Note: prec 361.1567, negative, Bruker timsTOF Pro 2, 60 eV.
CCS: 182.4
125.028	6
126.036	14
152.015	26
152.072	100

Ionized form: [M-H]-. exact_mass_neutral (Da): 362.1642. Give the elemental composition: C19H23FN2O4. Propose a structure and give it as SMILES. CCOc1cc(F)ccc1NC(=O)C(C)N1C(=O)C2CCCCC2C1=O.
